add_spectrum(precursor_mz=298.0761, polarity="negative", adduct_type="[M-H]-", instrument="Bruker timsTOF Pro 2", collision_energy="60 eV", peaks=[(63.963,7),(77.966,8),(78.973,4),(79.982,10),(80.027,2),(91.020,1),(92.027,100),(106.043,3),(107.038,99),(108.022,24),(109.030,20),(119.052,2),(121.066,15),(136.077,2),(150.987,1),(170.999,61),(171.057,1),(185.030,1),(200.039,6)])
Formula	C13H17NO5S
Smiles	CCOc1cccc(S(=O)(=O)NC2CC(C(=O)O)C2)c1
